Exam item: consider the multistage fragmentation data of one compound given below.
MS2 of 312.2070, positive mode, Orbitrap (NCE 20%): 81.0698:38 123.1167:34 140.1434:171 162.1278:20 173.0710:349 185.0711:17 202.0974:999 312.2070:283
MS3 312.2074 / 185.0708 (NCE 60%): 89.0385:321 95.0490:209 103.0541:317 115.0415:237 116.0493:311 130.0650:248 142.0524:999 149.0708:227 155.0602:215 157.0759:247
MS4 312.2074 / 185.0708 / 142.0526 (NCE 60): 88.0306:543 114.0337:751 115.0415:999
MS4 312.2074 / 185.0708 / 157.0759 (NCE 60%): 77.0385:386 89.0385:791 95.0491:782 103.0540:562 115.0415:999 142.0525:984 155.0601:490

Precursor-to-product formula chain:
C19H26N3O+, minus C8H17N gives C11H9N2O+, minus C2H3O gives C9H6N2+
C19H26N3O+, minus C8H17N gives C11H9N2O+, minus CO gives C10H9N2+
ADDUCT: [M+H]+
FORMULA: C19H25N3O
SMILES: Cn1ccc2ccc(NC(=O)N3CC4CCCCCCC43)cc21
